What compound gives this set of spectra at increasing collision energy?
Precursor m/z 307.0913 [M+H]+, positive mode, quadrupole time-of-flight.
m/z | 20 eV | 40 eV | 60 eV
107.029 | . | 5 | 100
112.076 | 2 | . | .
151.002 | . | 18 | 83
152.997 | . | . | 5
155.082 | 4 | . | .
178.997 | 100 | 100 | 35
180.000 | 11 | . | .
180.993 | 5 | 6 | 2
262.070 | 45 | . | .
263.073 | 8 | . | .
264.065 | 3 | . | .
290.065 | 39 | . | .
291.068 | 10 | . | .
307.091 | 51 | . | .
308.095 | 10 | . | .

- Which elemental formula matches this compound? C15H15FN2O2S
- Write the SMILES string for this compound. c1ccc(F)c2cc(C(=O)N3CCC(C(N)=O)CC3)sc12
